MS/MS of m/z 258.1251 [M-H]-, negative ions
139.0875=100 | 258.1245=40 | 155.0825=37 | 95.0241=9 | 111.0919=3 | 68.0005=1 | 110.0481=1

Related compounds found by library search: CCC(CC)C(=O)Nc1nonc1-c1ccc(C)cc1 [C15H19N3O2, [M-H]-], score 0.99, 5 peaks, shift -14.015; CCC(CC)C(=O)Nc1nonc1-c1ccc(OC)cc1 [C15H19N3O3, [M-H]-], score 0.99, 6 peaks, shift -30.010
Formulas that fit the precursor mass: C14H17N3O2 (+1.2 ppm), C12H22NO3P (-5.2 ppm), C13H22ClNO2 (-5.9 ppm), C9H17F4N3O (+6.2 ppm), C7H14FN9O (+7.1 ppm); 12 CHNOPSFCl formulas within 10 ppm
What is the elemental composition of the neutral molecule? C14H17N3O2
Top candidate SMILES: CCC(CC)C(=O)Nc1nonc1-c1ccccc1
Which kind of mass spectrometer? Bruker timsTOF Pro 2
Collision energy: stepped 20/40/60 eV
Collision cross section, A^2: 159.6
